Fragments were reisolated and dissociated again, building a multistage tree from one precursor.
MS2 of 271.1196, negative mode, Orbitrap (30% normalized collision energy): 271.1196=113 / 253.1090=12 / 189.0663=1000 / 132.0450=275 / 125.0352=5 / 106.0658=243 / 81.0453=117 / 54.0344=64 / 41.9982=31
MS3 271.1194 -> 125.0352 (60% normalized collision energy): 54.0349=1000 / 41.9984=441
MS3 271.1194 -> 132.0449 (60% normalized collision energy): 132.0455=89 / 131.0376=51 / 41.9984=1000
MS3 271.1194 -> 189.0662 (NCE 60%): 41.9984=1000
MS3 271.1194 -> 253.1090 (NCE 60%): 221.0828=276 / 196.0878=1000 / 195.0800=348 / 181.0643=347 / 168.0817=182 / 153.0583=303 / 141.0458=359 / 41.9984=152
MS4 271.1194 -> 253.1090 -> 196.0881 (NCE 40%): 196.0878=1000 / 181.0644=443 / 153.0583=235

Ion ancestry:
C14H15N4O2- -(C6H9N3O)-> C8H6NO-
C14H15N4O2- -(C4H6N2)-> C10H9N2O2-
C14H15N4O2- -(H2O)-> C14H13N4O- -(C2H3NO)-> C12H10N3-
ADDUCT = [M-H]-
FORMULA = C14H16N4O2
NAME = 1-methyl-N-[2-methyl-5-(methylcarbamoyl)phenyl]-1H-pyrazole-5-carboxamide
SMILES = CNC(=O)c1ccc(C)c(NC(=O)c2ccnn2C)c1
